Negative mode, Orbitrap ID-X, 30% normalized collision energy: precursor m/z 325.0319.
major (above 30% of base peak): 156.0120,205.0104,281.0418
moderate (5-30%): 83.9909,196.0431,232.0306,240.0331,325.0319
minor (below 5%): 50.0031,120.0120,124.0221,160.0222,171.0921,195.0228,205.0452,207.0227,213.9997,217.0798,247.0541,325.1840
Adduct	[M-H]-
Formula	C13H14N2O4S2
Smiles	CC(C)(NS(=O)(=O)c1cccc(C(=O)O)c1)c1nccs1
